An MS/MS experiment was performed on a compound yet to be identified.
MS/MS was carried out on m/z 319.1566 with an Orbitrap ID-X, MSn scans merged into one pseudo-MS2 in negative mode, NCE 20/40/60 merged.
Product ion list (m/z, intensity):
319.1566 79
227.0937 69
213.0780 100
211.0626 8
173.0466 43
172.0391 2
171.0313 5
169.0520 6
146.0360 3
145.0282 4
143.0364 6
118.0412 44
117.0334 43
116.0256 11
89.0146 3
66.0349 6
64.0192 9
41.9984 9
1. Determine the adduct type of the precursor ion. [M-H]-
2. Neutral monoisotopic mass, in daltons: 320.1637
3. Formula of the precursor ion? C19H19N4O-
4. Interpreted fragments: 227.0937 C12H11N4O-, 213.0780 C11H9N4O-, 173.0466 C8H5N4O-, 118.0412 C6H4N3-, 117.0334 C6H3N3-, 116.0256 C6H2N3-, 64.0192 C4H2N-, 41.9984 CNO-
5. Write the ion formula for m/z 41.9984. CNO-
6. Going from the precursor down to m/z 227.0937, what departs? C7H8
7. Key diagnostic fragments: 41.9984 = cyanate
8. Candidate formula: C19H20N4O
9. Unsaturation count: 12
10. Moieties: amide; benzene ring; pyridine; piperidine; imidazole
11. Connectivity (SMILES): CC1CN(C(=O)c2cnc3nc[nH]c3c2)CCC1c1ccccc1
